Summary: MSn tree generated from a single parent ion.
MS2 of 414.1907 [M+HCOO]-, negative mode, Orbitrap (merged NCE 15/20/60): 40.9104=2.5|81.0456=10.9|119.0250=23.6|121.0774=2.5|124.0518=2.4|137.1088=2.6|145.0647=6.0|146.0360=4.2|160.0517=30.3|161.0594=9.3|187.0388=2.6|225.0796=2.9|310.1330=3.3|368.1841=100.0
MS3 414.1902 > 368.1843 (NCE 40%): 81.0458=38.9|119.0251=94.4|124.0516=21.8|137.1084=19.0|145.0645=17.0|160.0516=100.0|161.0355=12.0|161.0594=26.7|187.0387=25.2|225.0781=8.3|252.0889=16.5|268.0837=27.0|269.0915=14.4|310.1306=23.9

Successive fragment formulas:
C19H24N7O4- -(CH2O2)-> C18H22N7O2-
{"formula": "C18H23N7O2", "smiles": "COc1ccc(NC(=O)c2cnn(C(C)(C)C)c2C)cc1-n1nnnc1C"}
